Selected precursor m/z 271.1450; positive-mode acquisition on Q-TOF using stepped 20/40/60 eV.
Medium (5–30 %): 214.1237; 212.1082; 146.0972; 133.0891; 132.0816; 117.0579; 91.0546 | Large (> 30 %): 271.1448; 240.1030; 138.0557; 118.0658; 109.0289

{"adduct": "[M+H]+", "neutral_mass": "270.1368", "precursor_ion": "C16H19N2O2+", "fragments": "240.1030 C15H14NO2+, 118.0658 C8H8N+, 109.0289 C6H5O2+", "neutral_losses": "CH5N (methylamine) to 240.1030", "diagnostic_ions": "91.0546 = benzyl/tropylium", "formula": "C16H18N2O2", "rdbe": "9", "groups": "amide, aniline nitrogen, benzene ring, furan", "smiles": "CNC(=O)c1occc1CN1c2ccccc2CC1C", "name": "N-methyl-3-[(2-methyl-2,3-dihydro-1H-indol-1-yl)methyl]furan-2-carboxamide"}
